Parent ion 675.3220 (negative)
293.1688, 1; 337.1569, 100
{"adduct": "[2M-H]-", "formula": "C17H23FN2O4", "fragments": "337.1569 C17H22FN2O4-", "instrument": "Bruker timsTOF Pro 2", "collision_energy": "20 eV", "ccs": "263.9"}
